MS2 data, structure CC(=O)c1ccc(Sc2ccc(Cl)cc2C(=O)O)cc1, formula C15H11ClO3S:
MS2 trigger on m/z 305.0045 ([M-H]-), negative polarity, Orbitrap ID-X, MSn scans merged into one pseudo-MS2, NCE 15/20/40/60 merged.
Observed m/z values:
92.0265:7 C6H4O-,
93.0342:3 C6H5O-,
108.0036:15 C6H4S-,
109.0114:4 C6H5S-,
135.0446:12,
142.9722:7 C6H4ClS-,
151.0216:27 C8H7OS-,
182.0188:3 C12H6S-,
217.9953:6 C12H7ClS-,
225.0371:4 C14H9OS-,
258.9979:5 C14H8ClOS-,
261.0134:100 C14H10ClOS-
